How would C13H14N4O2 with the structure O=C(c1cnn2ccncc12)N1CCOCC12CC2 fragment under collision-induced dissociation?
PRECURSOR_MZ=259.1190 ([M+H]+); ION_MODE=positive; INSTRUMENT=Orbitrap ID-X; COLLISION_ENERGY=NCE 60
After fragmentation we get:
<x>42.0337 55.0176 70.0648 80.0491 98.0596 119.0474 120.0552 146.0345</x>
<rel_int>32 26 37 20 100 72 33 89</rel_int>
